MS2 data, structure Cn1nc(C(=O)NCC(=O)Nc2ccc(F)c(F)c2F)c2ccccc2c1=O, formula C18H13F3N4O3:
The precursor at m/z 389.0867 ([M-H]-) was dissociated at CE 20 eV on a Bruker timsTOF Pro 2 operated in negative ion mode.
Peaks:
>30%: 369.0812 [C18H11F2N4O3-] 389.0873 [C18H12F3N4O3-] | 5-30%: 102.0352 154.0111 [C7H2F2NO-] 159.0567 [C9H7N2O-] 181.0219 [C8H3F2N2O-] 209.0169 [C9H3F2N2O2-] 229.0233 [C9H4F3N2O2-] 242.0573 [C12H8N3O3-] | <5%: 146.0220 [C6H3F3N-]
Collision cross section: 188.1
